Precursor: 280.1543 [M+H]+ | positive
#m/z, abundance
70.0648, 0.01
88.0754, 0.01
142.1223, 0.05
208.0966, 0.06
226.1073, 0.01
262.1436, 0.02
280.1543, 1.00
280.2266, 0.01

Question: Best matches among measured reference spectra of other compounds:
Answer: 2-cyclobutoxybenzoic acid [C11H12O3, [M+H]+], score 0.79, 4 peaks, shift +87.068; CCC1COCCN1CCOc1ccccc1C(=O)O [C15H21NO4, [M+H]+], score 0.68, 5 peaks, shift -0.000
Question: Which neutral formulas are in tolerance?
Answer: C15H21NO4 (-0.1 ppm), C9H22N5O3P (+3.6 ppm), C12H22FNO5 (-4.2 ppm), C8H18F5N5 (-4.3 ppm), C16H22FNS (+4.7 ppm); 9 CHNOPSFCl formulas within 5 ppm
Question: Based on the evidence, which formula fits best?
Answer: C15H21NO4
Question: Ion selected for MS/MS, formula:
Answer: C15H22NO4+
Question: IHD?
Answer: 6
Question: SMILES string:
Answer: CCC1COCCN1CCOc1cccc(C(=O)O)c1
Question: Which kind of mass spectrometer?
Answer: Orbitrap ID-X
Question: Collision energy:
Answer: NCE 20
